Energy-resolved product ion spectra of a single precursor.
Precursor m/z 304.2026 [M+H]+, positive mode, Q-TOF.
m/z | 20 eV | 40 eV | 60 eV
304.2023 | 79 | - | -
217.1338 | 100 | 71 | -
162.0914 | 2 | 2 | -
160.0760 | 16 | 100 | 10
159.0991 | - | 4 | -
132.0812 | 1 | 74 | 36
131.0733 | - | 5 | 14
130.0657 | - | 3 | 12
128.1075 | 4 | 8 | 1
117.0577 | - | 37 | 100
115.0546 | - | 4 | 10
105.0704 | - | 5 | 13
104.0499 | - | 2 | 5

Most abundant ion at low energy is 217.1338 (C13H17N2O+); at high energy it is 117.0577 (C8H7N+).
FRAGMENTS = 217.1338 C13H17N2O+, 160.0760 C10H10NO+, 132.0812 C9H10N+, 131.0733 C9H9N+, 130.0657 C9H8N+, 117.0577 C8H7N+, 115.0546 C9H7+
FORMULA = C17H25N3O2
SMILES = Cc1nc(C2CC2)ccc1C(=O)NC(C)CN1CCOCC1
